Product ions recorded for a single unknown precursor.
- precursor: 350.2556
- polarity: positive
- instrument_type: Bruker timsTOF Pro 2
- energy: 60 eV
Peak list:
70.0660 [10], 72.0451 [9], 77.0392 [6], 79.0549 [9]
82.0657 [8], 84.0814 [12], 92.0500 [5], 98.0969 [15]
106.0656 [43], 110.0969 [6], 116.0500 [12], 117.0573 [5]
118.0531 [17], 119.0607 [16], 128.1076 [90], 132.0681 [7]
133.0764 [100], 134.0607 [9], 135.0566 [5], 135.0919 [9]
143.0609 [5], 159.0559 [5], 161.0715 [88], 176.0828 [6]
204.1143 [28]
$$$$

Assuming [M+H]+, what neutral mass results? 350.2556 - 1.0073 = 349.2483 Da.
12 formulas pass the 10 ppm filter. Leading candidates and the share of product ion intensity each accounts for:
C18H31N5O2 +1.6 ppm, 97%
C13H32ClN9 +4.0 ppm, 37%
C23H31N3 -9.9 ppm, 54%
The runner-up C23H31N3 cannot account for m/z 128.1076, which C18H31N5O2 explains as C7H14NO+.
The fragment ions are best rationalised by C18H31N5O2 (delta +1.6 ppm, RDBE 6).
Explained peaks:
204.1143 C11H14N3O+, loss of C7H18N2O
161.0715 C9H9N2O+, loss of C9H23N3O
133.0764 C8H9N2+, loss of C10H23N3O2
128.1076 C7H14NO+, loss of C11H18N4O
119.0607 C7H7N2+, loss of C11H25N3O2
118.0531 C7H6N2+, loss of C11H26N3O2
106.0656 C7H8N+, loss of C11H24N4O2
Structure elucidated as CC1CN(CCN2CCCC(c3n[nH]cc3C(=O)N(C)C)C2)CCO1; its formula is C18H31N5O2.
